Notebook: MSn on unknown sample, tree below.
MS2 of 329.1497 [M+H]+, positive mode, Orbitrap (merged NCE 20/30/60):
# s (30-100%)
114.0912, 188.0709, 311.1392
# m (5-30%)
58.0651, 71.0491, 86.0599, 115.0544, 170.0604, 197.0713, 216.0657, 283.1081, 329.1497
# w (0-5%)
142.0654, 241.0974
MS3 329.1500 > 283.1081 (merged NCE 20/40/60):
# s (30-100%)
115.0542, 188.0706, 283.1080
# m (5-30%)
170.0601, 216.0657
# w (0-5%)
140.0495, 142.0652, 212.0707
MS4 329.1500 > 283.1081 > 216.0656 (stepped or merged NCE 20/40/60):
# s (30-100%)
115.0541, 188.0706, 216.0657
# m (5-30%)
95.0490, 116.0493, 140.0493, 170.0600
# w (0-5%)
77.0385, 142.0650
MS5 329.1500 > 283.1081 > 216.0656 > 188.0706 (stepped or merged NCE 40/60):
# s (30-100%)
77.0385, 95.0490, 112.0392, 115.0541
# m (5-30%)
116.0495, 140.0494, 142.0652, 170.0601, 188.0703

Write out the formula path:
C18H21N2O4+ -(C2H6O)-> C16H15N2O3+ -(C4H5N)-> C12H10NO3+ -(CO)-> C11H10NO2+
Anyone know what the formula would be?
C18H20N2O4
SMILES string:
O=C(c1cc(Oc2ccccc2)ccn1)N1CCOCC1CCO
